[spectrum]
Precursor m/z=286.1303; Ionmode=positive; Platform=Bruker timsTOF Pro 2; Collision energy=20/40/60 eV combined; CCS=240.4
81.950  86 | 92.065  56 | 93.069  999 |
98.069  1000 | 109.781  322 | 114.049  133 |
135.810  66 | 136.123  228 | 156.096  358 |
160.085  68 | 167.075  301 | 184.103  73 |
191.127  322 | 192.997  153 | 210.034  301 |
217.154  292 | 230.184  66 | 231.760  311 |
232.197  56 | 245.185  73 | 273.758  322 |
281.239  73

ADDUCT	[M+H]+
NEUTRAL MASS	285.1226
CANDIDATE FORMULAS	C14H15N5O2 (+1.6 ppm), C11H16FN5O3 (-2.4 ppm), C14H23NOS2 (+3.2 ppm), C9H16ClN9 (+4.6 ppm); 20 CHNOPSFCl formulas within 10 ppm
FORMULA	C14H15N5O2
SMILES	Cc1noc(C2OCCC2CNc2ccc(C#N)nc2)n1
